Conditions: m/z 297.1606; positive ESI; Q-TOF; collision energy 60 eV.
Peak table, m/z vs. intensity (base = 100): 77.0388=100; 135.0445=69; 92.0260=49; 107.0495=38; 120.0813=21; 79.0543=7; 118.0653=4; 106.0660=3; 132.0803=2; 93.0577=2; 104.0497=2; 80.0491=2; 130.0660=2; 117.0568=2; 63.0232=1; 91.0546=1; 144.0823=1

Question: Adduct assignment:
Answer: [M+H]+
Question: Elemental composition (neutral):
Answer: C18H20N2O2
Question: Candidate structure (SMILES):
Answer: COc1ccc(C(=O)N2CCC(c3ccncc3)CC2)cc1
